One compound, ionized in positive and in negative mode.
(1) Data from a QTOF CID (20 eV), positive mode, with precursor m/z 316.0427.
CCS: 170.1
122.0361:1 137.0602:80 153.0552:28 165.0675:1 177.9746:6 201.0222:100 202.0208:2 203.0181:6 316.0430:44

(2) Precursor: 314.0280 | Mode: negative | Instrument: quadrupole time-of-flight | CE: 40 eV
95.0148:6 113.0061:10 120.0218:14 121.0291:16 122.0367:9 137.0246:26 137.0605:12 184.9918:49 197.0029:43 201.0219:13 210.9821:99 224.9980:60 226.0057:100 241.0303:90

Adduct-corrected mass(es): 315.0354 from 316.0427 as [M+H]+, 315.0353 from 314.0280 as [M-H]-.
What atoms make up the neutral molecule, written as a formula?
C11H13N3O4S2
What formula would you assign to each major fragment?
from the [M+H]+ precursor, 201.0222 C8H9O4S+, 177.9746 C3H4N3O2S2+, 137.0602 C8H9O2+
Suggested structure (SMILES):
COc1ccc(S(=O)(=O)Nc2nnc(C)s2)cc1OC
